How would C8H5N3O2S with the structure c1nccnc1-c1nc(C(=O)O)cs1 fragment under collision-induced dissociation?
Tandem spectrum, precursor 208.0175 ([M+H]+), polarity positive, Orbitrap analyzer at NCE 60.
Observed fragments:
small peaks (<5%): 44.9792,79.0288 [C4H3N2+],84.9739,103.0287,124.0085,141.0115,164.0261,180.0227 [C7H6N3OS+] | mid-size peaks (5-30%): 52.0179,83.9899 [C3H2NS+],107.9900,118.0396,123.0008,135.0009,162.0119 [C7H4N3S+],208.0174 [C8H6N3O2S+] | big peaks (>30%): 56.9791,97.0393
